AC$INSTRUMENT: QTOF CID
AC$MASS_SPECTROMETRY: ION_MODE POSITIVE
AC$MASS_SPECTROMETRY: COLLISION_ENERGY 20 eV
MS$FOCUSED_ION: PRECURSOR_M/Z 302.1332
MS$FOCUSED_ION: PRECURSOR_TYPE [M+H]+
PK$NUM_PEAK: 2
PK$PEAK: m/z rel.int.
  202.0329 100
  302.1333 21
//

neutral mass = 301.1249
candidate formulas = C12H22ClF2NO3 (+1.0 ppm), C11H14F3N7 (-1.2 ppm), C16H19N3OS (+3.5 ppm); 31 CHNOPSFCl formulas within 10 ppm
formula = C16H19N3OS
smiles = Cc1csc(-c2ccc(C(=O)N3CCN(C)CC3)cc2)n1
